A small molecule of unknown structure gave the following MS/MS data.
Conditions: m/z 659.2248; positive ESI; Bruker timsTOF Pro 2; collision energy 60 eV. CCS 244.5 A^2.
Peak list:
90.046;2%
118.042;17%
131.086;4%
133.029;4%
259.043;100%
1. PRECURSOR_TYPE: [2M+H]+
2. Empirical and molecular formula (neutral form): C18H19NO3S
3. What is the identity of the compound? 3-[(benzenesulfonyl)methyl]-N-cyclopropyl-N-methylbenzamide
4. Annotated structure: c1ccc(C(=O)N(C)C2CC2)cc1CS(=O)(=O)c1ccccc1
